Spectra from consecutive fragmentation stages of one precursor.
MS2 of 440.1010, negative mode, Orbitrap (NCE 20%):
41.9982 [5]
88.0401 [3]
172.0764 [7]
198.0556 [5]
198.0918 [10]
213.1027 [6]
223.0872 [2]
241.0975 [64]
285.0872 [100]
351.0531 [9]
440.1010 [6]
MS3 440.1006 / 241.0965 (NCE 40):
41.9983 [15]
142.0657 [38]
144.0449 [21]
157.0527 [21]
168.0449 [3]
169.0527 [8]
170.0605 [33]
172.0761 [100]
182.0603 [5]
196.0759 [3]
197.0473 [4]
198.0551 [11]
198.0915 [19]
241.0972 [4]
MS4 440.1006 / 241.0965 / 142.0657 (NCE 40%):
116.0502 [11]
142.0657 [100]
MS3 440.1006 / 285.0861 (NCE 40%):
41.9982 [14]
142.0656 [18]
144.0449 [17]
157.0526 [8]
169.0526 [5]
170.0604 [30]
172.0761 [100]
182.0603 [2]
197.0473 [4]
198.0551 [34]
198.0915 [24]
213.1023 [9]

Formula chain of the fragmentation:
C22H19ClN3O5-, minus C7H6ClNO gives C15H13N2O4-
Precursor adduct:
[M-H]-
Which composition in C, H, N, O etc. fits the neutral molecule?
C22H20ClN3O5
Inferred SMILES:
N(C(=O)C(Cc1cc(=O)[nH]c2ccccc12)NC(=O)c1ccc(Cl)cc1)C(C)C(=O)O
